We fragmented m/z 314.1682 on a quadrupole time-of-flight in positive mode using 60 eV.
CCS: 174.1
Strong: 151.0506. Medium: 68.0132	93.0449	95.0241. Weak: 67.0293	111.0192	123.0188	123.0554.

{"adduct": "[M+H]+", "formula": "C15H21F2N3O2", "smiles": "O=C(NC(C(F)F)C1CCCCC1)c1cc2n(n1)CCCO2"}
